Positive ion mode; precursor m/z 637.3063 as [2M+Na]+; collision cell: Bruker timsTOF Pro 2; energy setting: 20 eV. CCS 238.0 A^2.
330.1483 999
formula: C17H22FNO3
